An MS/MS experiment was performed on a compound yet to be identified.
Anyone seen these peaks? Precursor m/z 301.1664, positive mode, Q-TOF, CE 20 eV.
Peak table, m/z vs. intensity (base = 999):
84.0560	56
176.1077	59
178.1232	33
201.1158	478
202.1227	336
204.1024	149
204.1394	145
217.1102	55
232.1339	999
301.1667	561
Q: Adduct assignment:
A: [M+H]+
Q: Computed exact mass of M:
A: 300.1586
Q: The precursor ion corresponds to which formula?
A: C16H21N4O2+
Q: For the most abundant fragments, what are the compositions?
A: 232.1339 C14H18NO2+; 204.1394 C13H18NO+; 204.1024 C12H14NO2+; 202.1227 C13H16NO+; 176.1077 C11H14NO+
Q: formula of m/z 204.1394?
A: C13H18NO+
Q: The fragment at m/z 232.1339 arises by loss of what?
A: C2H3N3
Q: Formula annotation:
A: C16H20N4O2
Q: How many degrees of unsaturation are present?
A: 9
Q: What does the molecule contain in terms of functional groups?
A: amide; methoxy; benzene ring
Q: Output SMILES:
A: COc1ccc(C)c2c1N(C(=O)C(C)n1cncn1)CCC2
